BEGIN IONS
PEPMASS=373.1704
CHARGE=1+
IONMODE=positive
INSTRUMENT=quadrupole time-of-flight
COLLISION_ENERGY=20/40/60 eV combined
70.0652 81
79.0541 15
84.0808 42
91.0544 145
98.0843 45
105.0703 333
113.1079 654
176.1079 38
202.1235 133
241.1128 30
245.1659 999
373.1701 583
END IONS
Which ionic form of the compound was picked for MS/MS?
[M+H]+
Write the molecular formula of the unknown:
C19H24N4O2S
Proposed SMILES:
CC(C(=O)Nc1nccs1)N1CCN(C(=O)CCc2ccccc2)CC1
